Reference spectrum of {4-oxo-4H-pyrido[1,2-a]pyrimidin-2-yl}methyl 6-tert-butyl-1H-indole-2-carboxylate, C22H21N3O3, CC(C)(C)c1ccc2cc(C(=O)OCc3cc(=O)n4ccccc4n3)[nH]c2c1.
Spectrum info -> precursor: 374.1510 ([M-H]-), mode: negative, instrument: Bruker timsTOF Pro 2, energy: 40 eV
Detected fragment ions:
strong (>30%): 314.1311 [C20H16N3O-] 330.1625 [C21H20N3O-] 172.1134 [C12H14N-] 131.0630 [C8H7N2-] 175.0495
medium (5-30%): 175.0572 281.1056 281.1023
CCS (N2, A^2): 206.1
